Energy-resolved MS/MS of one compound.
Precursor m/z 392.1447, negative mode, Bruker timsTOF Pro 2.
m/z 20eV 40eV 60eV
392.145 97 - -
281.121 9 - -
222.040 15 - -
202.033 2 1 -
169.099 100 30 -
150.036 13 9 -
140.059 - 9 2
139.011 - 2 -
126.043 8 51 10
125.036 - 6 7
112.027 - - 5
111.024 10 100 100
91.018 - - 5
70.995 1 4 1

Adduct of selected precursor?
[M-H]-
Can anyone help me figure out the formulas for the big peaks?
222.040 C11H9FNOS-, 169.099 C8H13N2O2-, 126.043 C5H6N2O2-
Which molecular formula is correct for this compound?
C19H24FN3O3S
In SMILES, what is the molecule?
CCC(NC(=O)c1sc(COc2ccc(F)cc2)nc1C)(C(N)=O)C(C)C
Name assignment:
2-ethyl-2-({2-[(4-fluorophenoxy)methyl]-4-methyl-1,3-thiazol-5-yl}formamido)-3-methylbutanamide
